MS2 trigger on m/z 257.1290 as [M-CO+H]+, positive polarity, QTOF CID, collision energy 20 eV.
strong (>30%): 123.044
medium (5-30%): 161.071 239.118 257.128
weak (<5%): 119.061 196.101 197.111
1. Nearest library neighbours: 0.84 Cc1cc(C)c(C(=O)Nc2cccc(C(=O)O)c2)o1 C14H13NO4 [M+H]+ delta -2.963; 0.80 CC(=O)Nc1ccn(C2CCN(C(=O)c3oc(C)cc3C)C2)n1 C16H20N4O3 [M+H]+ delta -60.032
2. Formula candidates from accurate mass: C16H16N2O3 (+1.9 ppm), C14H18F2N2S (+2.7 ppm), C13H20ClF3O (+4.1 ppm), C8H20N4O5S (+4.2 ppm), C9H13FN8O2 (+7.3 ppm); 32 CHNOPSFCl formulas within 10 ppm
3. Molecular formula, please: C16H16N2O3
4. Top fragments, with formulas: 239.118 C15H15N2O+, 161.071 C9H9N2O+, 123.044 C7H7O2+, 119.061 C7H7N2+
5. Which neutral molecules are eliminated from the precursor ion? H2O (water) to 239.118
6. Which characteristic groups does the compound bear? amide, lactam, benzene ring, furan
7. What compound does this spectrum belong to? 4-(3,5-dimethylfuran-2-carbonyl)-3-methyl-1,2,3,4-tetrahydroquinoxalin-2-one
8. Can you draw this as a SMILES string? Cc1cc(C)c(C(=O)N2c3ccccc3NC(=O)C2C)o1
